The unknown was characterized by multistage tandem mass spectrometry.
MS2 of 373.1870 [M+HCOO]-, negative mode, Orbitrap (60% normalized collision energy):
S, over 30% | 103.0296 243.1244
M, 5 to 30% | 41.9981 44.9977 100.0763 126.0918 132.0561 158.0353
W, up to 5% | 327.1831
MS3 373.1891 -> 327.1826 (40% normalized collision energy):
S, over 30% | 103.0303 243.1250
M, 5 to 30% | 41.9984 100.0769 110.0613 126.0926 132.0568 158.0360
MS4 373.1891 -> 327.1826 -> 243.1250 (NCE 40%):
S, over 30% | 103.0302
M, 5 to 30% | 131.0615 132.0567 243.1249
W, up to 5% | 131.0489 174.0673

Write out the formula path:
C19H25N4O4- -(CH2O2)-> C18H23N4O2- -(C5H8O)-> C13H15N4O-
formula	C18H24N4O2
smiles	CCC(C)C(=O)N1CCCC(C(=O)NCc2ccnc(C#N)c2)C1
